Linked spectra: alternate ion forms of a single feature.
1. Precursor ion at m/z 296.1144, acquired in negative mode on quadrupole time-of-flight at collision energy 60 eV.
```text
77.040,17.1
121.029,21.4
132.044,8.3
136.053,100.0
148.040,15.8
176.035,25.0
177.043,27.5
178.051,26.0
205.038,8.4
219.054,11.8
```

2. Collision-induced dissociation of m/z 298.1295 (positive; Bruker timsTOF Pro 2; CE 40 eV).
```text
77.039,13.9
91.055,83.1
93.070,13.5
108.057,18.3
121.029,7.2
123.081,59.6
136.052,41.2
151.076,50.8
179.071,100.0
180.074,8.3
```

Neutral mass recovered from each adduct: 297.1217 from 296.1144 as [M-H]-; 297.1222 from 298.1295 as [M+H]+.
formula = C14H19NO6
fragments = from the [M+H]+ precursor, 179.071 C10H11O3+; 151.076 C9H11O2+; 136.052 C8H8O2+; 123.081 C8H11O+; 91.055 C7H7+
smiles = COc1cc(C(=O)NCC(C)(O)C(=O)O)cc(OC)c1C
